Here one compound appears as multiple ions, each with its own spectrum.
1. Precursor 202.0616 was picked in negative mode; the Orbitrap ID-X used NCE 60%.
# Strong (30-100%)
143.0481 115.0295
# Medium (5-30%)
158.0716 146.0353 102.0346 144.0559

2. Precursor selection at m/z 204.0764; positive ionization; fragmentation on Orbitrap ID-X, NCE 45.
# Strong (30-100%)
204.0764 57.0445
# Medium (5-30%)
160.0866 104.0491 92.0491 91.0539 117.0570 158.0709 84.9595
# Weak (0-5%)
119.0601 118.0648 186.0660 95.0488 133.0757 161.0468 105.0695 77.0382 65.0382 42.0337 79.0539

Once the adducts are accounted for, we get 203.0689 from 202.0616 as [M-H]-, 203.0691 from 204.0764 as [M+H]+.
- Based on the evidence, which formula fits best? C10H9N3O2
- Assign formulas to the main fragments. from the [M+H]+ precursor, 186.0660 C10H8N3O+; 160.0866 C9H10N3+; 158.0709 C9H8N3+; 95.0488 C6H7O+; 77.0382 C6H5+
- What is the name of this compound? 4-(1-methyl-1H-1,2,4-triazol-5-yl)benzoic acid
- 2D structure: Cn1ncnc1-c1ccc(C(=O)O)cc1
